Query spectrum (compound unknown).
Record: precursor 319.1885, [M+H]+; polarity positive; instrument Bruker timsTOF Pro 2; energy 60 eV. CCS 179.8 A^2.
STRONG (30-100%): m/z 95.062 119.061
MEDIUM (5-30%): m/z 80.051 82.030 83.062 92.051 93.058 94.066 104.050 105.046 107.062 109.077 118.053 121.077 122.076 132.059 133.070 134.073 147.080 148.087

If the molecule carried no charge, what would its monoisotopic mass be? 318.1804. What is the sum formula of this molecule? C15H22N6O2. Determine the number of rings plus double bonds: 8. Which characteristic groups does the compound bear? lactam; secondary amine; pyrazole. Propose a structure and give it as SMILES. CC(C)c1nc(CNC2CC(=O)N(C)C2c2ccnn2C)no1.
